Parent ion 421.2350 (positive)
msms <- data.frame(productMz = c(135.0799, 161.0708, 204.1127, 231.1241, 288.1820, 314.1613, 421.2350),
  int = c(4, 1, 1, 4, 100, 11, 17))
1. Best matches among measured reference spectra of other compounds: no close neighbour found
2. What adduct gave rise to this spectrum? [M+H]+
3. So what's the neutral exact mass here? 420.2274
4. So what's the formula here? C23H28N6O2
5. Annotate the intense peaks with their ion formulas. 314.1613 C16H20N5O2+; 288.1820 C15H22N5O+; 231.1241 C12H15N4O+
6. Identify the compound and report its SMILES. CC(C)c1noc(-c2cccnc2N2CCCN(C(=O)NCc3ccccc3)CC2)n1
7. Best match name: N-BENZYL-4-{3-[3-(PROPAN-2-YL)-1,2,4-OXADIAZOL-5-YL]PYRIDIN-2-YL}-1,4-DIAZEPANE-1-CARBOXAMIDE
8. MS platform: Orbitrap ID-X
9. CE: 20% (normalized)
